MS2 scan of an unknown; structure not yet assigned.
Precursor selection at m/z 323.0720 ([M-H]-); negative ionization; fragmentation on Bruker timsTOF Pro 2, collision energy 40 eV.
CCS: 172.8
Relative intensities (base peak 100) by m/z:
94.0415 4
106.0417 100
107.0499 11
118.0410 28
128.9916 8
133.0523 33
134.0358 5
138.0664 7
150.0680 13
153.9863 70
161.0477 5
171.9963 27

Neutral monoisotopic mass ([M-H]-): 323.0720 + 1.0073 = 324.0793 Da
Filtering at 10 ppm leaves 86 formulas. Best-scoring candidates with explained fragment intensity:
C11H17FN2O6S +0.4 ppm, 100%
C14H14ClFN4O2 +1.1 ppm, 100%
C9H15Cl2FN8 +3.7 ppm, 100%
C10H16N2O10 -3.8 ppm, 100%
Fragment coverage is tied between C14H14ClFN4O2 and C10H16N2O10; the assignment is C14H14ClFN4O2 (+1.1 ppm, RDBE 9).
Product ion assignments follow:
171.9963 C10H3ClN-, loss of C4H10FN3O2
153.9863 C7H2ClFN-, loss of C7H11N3O2
133.0523 C6H5N4-, loss of C8H8ClFO2
128.9916 C6H3ClF-, loss of C8H10N4O2
118.0410 C6H4N3-, loss of C8H9ClFNO2
Which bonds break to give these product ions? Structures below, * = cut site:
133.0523 *C1CC(c2ncn[nH]2)N(*)C1
128.9916 *c1ccc(F)c(Cl)c1
It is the C14H14ClFN4O2 compound drawn as c1n[nH]c(C2CC(OC)CN2C(=O)c2ccc(F)c(Cl)c2)n1.
The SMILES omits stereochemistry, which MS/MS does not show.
